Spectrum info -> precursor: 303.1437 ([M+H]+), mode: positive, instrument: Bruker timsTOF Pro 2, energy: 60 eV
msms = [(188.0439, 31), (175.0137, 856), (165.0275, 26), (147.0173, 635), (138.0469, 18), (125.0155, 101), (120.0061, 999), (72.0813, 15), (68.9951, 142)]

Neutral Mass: 302.1354
Candidate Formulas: C14H22O7 (-0.4 ppm), C13H17F3N4O (+3.2 ppm), C13H20F2N4S (-4.1 ppm), C7H20ClFN8O2 (-5.8 ppm); 33 CHNOPSFCl formulas within 10 ppm
Formula: C13H17F3N4O
Fragments: 188.0439 C7H5F3N3+, 147.0173 C5H2F3N2+, 68.9951 CF3+
Smiles: CC1CN(C(=O)c2cnc(C(F)(F)F)nc2)CC(C)N1C
